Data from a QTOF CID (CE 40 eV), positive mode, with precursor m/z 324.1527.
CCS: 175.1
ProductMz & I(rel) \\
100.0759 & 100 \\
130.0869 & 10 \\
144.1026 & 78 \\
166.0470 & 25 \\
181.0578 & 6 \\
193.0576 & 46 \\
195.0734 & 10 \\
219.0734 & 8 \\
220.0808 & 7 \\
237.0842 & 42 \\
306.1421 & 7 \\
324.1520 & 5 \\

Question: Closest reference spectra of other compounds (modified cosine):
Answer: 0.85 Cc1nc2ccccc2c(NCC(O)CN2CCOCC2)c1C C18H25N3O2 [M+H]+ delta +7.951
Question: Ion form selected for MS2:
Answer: [M+H]+
Question: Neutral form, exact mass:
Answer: 323.1445
Question: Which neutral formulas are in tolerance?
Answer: C7H21F3N7O2P (+2.4 ppm), C16H19F2N3O2 (+2.8 ppm), C21H22ClN (+4.2 ppm); 35 CHNOPSFCl formulas within 10 ppm
Question: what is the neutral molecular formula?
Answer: C16H19F2N3O2
Question: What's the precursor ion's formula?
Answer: C16H20F2N3O2+
Question: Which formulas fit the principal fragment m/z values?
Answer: 237.0842 C12H11F2N2O+; 193.0576 C10H7F2N2+; 166.0470 C9H6F2N+; 144.1026 C7H14NO2+; 100.0759 C5H10NO+
Question: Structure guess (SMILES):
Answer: OC(CNc1ccnc2c(F)ccc(F)c12)CN1CCOCC1
